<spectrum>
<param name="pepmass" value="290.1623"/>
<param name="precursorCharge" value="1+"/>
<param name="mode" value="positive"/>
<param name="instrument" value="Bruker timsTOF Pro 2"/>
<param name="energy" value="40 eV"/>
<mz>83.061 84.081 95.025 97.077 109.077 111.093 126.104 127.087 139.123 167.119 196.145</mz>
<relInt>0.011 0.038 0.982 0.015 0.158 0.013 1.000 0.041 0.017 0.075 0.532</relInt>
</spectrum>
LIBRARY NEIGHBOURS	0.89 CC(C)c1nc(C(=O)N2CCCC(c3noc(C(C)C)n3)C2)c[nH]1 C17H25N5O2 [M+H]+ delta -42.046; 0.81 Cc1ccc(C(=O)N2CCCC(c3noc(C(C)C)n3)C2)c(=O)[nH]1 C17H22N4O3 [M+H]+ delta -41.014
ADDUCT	[M+H]+
NEUTRAL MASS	289.1539
FORMULA	C14H19N5O2
DIAGNOSTIC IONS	84.081 = tetrahydropyridinium (piperidine type)
GROUPS	amide; piperidine; imidazole
SMILES	CC(C)c1nc(C2CCCN(C(=O)c3cnc[nH]3)C2)no1
